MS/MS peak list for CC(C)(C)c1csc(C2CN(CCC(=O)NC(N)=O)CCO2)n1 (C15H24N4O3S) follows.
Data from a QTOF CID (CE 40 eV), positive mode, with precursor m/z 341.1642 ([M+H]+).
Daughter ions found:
98.024:2 98.061:3 127.051:6 143.082:7 156.085:3 168.085:29 169.062:100 211.127:3 239.122:11 324.139:3
Collision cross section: 176.1
